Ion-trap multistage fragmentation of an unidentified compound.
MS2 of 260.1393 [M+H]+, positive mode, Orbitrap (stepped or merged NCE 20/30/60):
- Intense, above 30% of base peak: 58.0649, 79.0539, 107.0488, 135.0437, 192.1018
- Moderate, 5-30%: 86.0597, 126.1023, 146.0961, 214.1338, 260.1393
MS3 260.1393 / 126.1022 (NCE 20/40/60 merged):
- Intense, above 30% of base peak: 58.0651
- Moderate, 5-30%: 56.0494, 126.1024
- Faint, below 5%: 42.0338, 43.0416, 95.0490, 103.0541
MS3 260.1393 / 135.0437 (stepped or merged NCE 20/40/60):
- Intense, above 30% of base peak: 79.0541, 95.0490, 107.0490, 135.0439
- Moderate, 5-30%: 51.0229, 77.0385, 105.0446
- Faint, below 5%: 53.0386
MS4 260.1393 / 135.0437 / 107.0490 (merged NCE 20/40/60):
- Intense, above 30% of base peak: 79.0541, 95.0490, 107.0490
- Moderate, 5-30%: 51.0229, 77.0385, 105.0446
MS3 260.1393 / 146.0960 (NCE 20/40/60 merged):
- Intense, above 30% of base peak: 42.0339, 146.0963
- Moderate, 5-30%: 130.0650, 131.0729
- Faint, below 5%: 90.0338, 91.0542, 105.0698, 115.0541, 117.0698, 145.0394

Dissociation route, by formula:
C14H18N3O2+, minus C8H6O2 gives C6H12N3+
C14H18N3O2+, minus C6H11N3 gives C8H7O2+, minus CO gives C7H7O+
C14H18N3O2+, minus C4H6N2O2 gives C10H12N+
Formula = C14H17N3O2
Smiles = CN(CCn1cccn1)C(C(=O)O)c1ccccc1
